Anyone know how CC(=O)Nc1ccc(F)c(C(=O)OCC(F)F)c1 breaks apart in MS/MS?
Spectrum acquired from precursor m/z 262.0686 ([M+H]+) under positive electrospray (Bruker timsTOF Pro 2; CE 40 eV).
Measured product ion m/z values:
BIG PEAKS, > 30 %: m/z 180.0461 [C9H7FNO2+] / 138.0352 [C7H5FNO+] / 111.0477 [C6H6FN+] / 110.0401 [C6H5FN+] / 83.0295
MID-SIZE PEAKS, 5–30 %: m/z 152.0504 [C8H7FNO+] / 136.0555 [C8H7FN+] / 124.0557 [C7H7FN+] / 111.0244 [C6H4FO+] / 109.0452 [C7H6F+] / 90.0336 [C6H4N+] / 65.0200 [C2H3F2+]
Collision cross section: 158.9
